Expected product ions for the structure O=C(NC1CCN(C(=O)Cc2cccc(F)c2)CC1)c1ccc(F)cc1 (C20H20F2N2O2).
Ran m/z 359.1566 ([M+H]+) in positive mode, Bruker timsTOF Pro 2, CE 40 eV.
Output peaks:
# minor (<5%)
75.024 140.051 206.097 [C12H13FNO+]
# moderate (5-30%)
84.081 [C5H10N+] 95.029 [C6H4F+] 109.045 [C7H6F+] 223.125
# major (>30%)
123.025 [C7H4FO+]
